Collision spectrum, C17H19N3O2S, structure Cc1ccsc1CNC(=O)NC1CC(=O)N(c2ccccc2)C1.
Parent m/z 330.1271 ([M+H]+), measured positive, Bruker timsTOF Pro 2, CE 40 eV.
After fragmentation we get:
[111.027, 70] [C6H7S+]
[117.058, 5] [C8H7N+]
[118.066, 8] [C8H8N+]
[132.081, 18] [C9H10N+]
[160.076, 92] [C10H10NO+]
[161.075, 18]
[203.082, 100] [C11H11N2O2+]
